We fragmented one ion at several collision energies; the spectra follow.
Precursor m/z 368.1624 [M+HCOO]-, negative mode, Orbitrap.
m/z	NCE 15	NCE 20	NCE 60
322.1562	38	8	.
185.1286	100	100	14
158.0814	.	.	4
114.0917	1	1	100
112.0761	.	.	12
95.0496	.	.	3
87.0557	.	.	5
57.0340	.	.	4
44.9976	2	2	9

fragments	322.1562 C16H21FN3O3-, 114.0917 C6H12NO-, 112.0761 C6H10NO-
formula	C16H22FN3O3
smiles	CCNC(=O)NC1CCCC(OC(=O)Nc2ccc(F)cc2)C1
